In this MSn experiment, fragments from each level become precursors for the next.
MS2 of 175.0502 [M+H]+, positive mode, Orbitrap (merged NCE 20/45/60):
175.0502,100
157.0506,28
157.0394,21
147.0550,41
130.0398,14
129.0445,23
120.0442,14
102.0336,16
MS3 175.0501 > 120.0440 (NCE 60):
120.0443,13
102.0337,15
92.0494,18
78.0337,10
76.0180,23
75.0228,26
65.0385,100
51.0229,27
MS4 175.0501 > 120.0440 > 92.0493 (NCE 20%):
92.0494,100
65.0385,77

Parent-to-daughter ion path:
C9H7N2O2+ -(C2HNO)-> C7H6NO+ -(CO)-> C6H6N+
Question: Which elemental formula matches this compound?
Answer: C9H6N2O2
Question: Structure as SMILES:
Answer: O=C(O)c1cccc2nccnc12
Question: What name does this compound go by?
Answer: quinoxaline-5-carboxylic acid
